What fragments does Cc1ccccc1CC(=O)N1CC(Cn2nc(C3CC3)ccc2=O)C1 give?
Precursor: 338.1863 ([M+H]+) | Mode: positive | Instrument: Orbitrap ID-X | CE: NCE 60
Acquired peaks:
[mz = 105.070, intensity = 999 / mz = 189.103, intensity = 564 / mz = 70.065, intensity = 358 / mz = 149.072, intensity = 323 / mz = 95.049, intensity = 290 / mz = 137.071, intensity = 259 / mz = 207.114, intensity = 125 / mz = 110.048, intensity = 122 / mz = 121.053, intensity = 121 / mz = 67.054, intensity = 109 / mz = 197.108, intensity = 101]
